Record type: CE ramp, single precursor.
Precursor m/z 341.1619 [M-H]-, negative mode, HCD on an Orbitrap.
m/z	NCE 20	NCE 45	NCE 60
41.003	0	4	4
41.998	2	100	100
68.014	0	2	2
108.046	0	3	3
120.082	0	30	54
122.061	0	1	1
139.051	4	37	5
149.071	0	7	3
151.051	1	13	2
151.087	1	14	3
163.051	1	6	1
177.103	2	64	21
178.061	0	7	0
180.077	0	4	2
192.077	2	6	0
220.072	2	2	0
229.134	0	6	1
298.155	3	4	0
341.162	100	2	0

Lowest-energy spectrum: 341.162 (C18H21N4O3-) on top. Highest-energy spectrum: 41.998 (CNO-) on top.
Question: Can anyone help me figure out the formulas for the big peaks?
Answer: 177.103 C10H13N2O-; 151.087 C8H11N2O-; 151.051 C7H7N2O2-; 139.051 C6H7N2O2-; 120.082 C8H10N-; 41.998 CNO-
Question: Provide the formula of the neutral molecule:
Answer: C18H22N4O3
Question: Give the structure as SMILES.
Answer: Cc1cc(C)cc(NC(=O)CN2CCC(c3cc(=O)[nH]c(=O)[nH]3)C2)c1
